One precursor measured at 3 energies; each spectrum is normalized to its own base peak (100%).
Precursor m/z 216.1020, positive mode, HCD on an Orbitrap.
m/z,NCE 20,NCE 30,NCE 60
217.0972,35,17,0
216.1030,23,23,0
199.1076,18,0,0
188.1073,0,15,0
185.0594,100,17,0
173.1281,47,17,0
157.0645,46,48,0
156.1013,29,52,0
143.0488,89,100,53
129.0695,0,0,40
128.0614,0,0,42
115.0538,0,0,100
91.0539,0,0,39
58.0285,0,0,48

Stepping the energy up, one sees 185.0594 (C12H9O2+) lose its lead to 115.0538 (C9H7+).
adduct	[M+H-H2O]+
fragments	188.1073 C12H14NO+; 185.0594 C12H9O2+; 157.0645 C11H9O+; 143.0488 C10H7O+; 129.0695 C10H9+; 128.0614 C10H8+; 115.0538 C9H7+; 91.0539 C7H7+
formula	C13H15NO3
class	Organoheterocyclic compounds > Piperidines
smiles	c1cccc(C2C(C(=O)O)CCC(=O)N2C)c1
